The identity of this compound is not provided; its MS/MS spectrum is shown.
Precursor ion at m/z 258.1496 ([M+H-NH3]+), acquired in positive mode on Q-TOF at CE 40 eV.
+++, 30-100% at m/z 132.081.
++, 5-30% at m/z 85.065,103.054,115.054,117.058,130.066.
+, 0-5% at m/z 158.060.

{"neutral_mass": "274.1681", "formula": "C16H22N2O2", "rdbe": "7", "smiles": "COC1(CC(=O)NC2Cc3ccccc3C2N)CCC1", "name": "N-[(1R,2R)-1-amino-2,3-dihydro-1H-inden-2-yl]-2-(1-methoxycyclobutyl)acetamide"}
